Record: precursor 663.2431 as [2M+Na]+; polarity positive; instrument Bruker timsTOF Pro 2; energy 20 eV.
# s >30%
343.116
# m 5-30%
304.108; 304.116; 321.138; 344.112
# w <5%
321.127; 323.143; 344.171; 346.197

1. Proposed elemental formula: C18H16N4O2
2. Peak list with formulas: 343.116 C18H16N4NaO2+, 304.108 C18H14N3O2+
3. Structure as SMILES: NC(=O)C1Cc2ccccc2CN1C(=O)c1ccc2cc[nH]c2n1
